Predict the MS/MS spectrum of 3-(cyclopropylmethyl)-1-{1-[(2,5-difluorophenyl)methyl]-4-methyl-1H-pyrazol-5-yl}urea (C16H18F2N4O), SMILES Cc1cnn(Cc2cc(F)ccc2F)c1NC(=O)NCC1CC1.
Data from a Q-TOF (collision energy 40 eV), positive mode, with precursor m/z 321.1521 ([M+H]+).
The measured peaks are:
- 127.036 (1.00) C7H5F2+;
- 97.064 (0.05);
- 224.100 (0.05) C11H12F2N3+;
- 96.056 (0.02) C4H6N3+
Collision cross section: 176.5
